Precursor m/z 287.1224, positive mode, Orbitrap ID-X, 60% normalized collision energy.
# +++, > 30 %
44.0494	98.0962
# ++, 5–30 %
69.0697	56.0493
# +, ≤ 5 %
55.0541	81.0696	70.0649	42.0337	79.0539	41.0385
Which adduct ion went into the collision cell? [M+H]+. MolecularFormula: C13H19FN2O2S. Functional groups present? secondary amine, sulfonamide, benzene ring, aryl fluoride. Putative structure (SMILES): CN(C1CCCNCC1)S(=O)(=O)c1cccc(F)c1.
